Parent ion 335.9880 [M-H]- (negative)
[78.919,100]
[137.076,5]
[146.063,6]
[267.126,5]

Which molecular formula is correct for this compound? C14H12BrNO4
Q: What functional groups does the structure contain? carboxylic acid, amide, benzene ring, furan, aryl bromide
Putative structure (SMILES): O=C(O)c1ccc(CCNC(=O)c2ccc(Br)o2)cc1
MS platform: Bruker timsTOF Pro 2
Energy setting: 40 eV
CCS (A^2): 176.4
